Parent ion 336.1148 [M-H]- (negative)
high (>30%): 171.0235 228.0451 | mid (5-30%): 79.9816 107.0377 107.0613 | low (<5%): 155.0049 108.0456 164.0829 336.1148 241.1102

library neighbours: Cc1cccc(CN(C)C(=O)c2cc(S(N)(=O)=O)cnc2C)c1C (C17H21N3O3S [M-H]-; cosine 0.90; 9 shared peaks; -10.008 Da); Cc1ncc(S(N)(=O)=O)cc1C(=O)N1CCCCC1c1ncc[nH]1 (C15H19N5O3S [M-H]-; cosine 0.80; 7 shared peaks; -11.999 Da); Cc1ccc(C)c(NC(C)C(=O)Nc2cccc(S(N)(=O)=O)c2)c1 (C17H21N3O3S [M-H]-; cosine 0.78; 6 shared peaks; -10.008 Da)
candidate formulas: C14H19N5O3S (+3.6 ppm), C21H20ClNO (-3.8 ppm), C17H15F4N3 (+5.5 ppm), C11H17F2N5O5 (+6.8 ppm); 58 CHNOPSFCl formulas within 10 ppm
formula: C14H19N5O3S
fragments: 228.0451 C8H10N3O3S-; 171.0235 C6H7N2O2S-; 164.0829 C8H10N3O-; 107.0613 C6H7N2-; 79.9816 H2NO2S-
smiles: c1(C)c(CN(C)C(=O)c2cc(S(N)(=O)=O)cnc2C)cnn1C
instrument: Bruker timsTOF Pro 2
collision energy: 40 eV
ccs: 172.8
